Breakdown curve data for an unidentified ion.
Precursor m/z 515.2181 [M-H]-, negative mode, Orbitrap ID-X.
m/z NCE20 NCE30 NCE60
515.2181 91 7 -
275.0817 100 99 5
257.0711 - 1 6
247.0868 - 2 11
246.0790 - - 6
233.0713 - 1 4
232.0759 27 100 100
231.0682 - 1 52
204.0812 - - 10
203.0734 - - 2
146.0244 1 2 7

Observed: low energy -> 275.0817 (C17H11N2O2-) base peak; high energy -> 232.0759 (C16H10NO-) base peak.
{"fragments": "275.0817 C17H11N2O2-, 247.0868 C16H11N2O-, 232.0759 C16H10NO-", "formula": "C31H28N6O2", "class": "Organoheterocyclic compounds > Isoindoles and derivatives > Isoindolines", "smiles": "N(Cc1ccc2ccn(Cc3cn(C)cn3)c2c1)Cc1[nH]c2ccccc2c1C1NC(=O)c2ccc(O)cc21"}
